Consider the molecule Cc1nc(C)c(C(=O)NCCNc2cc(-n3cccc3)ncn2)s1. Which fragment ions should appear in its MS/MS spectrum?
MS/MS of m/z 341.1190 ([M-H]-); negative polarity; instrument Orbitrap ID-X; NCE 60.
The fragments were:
|peak_mz|Abundance|
|:---|:---|
|159.0667|0.25|
|112.0220|0.11|
|70.9955|0.83|
|65.0139|0.03|
|41.9980|1.00|
